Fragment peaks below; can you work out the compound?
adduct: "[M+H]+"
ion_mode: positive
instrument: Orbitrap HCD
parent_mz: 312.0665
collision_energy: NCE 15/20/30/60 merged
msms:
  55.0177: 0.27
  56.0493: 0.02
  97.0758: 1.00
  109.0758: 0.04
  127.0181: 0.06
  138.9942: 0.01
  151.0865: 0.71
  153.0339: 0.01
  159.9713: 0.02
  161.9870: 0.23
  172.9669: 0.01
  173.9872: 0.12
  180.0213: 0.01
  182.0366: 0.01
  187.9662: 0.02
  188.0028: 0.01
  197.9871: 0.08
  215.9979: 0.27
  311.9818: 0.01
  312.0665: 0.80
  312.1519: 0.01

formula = C14H15Cl2N3O
smiles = Cc1cc(C)n(CCC(=O)Nc2cc(Cl)cc(Cl)c2)n1
name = N-(3,5-dichlorophenyl)-3-(3,5-dimethyl-1H-pyrazol-1-yl)propanamide
